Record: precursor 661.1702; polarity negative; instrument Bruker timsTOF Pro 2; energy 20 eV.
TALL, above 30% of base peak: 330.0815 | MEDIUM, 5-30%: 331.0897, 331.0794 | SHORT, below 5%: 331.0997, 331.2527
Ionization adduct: [2M-H]-. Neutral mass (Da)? 331.0878. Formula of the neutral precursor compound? C17H17NO4S.
